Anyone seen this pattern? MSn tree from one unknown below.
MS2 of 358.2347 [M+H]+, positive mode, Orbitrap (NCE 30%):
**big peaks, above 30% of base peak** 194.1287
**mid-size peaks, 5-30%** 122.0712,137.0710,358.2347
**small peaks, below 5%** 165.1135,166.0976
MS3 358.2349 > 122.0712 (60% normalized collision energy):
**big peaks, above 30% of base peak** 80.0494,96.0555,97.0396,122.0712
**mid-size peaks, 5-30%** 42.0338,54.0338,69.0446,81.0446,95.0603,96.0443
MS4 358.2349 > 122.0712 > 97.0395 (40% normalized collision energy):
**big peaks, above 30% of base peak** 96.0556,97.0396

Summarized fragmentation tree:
C18H28N7O+ -(C12H20N4O)-> C6H8N3+
1. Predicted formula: C18H27N7O
2. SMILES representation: CCn1nc(C)cc1C(=O)NCCCN1CCN(c2ncccn2)CC1
